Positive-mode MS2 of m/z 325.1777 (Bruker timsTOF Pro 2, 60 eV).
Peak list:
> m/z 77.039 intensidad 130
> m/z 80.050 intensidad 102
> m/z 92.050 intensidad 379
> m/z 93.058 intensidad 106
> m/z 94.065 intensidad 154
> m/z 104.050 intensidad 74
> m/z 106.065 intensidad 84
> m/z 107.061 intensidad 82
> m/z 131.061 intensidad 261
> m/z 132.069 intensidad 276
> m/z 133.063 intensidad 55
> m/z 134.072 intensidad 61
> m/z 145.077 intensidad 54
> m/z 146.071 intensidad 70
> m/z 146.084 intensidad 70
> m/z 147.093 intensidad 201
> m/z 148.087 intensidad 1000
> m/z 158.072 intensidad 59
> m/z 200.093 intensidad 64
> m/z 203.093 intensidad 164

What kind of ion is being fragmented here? [M+H]+
What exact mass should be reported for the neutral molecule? 324.1699
Deduce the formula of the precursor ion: C17H21N6O+
Product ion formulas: 203.093 C10H11N4O+, 132.069 C8H8N2+, 131.061 C8H7N2+, 94.065 C6H8N+, 92.050 C6H6N+
Identify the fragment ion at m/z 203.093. C10H11N4O+
What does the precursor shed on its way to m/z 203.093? C7H10N2
What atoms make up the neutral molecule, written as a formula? C17H20N6O
Rings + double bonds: 11
Groups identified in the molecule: amide, pyridine, pyrazole
Enter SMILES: Cc1nn(C)c(C)c1-c1cc(C(=O)N(C)Cc2cccnc2)[nH]n1
